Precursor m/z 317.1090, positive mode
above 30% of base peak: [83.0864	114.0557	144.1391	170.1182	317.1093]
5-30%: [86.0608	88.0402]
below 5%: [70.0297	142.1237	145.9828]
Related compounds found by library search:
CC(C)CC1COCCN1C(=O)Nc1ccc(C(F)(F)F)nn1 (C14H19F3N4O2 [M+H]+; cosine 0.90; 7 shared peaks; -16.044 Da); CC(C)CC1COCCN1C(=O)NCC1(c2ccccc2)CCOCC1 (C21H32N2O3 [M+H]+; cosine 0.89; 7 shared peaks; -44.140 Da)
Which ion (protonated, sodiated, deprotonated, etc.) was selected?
[M+H]+
Which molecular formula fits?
C14H21ClN2O2S
Exercise: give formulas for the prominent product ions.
170.1182 C9H16NO2+; 144.1391 C8H18NO+; 114.0557 C5H8NO2+; 88.0402 C3H6NO2+; 83.0864 C6H11+
Output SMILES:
Cc1csc(Cl)c1NC(=O)N1CCOCC1CC(C)C
State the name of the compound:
(3S)-N-(2-chloro-4-methylthiophen-3-yl)-3-(2-methylpropyl)morpholine-4-carboxamide
Instrument:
Bruker timsTOF Pro 2
Which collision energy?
20/40/60 eV combined
CCS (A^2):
170.5
